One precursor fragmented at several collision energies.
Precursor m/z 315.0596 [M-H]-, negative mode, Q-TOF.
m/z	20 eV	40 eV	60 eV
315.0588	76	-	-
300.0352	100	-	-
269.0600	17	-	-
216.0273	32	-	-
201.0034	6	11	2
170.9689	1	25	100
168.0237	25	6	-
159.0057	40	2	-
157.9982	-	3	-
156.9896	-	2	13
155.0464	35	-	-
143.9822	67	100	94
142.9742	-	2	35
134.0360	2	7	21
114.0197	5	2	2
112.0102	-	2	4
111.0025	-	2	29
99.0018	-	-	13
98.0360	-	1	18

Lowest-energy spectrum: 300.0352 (C10H12N4O3S2-) on top. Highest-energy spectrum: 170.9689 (C5H3N2OS2-) on top.
1. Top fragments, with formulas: 300.0352 C10H12N4O3S2-, 216.0273 C7H10N3OS2-, 170.9689 C5H3N2OS2-, 168.0237 C6H6N3OS-, 159.0057 C5H7N2S2-, 156.9896 C5H5N2S2-, 155.0464 C6H7N2O3-, 143.9822 C4H4N2S2-
2. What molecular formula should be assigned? C11H16N4O3S2
3. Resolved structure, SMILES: O=C(CNC(C)=O)NCC(=O)Nc1nc(C)c(SC)s1
